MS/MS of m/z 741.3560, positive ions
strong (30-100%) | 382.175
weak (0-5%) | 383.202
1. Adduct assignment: [2M+Na]+
2. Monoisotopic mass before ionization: 359.1845
3. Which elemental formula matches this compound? C19H25N3O4
4. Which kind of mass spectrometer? Bruker timsTOF Pro 2
5. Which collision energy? 40 eV
6. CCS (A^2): 259.3
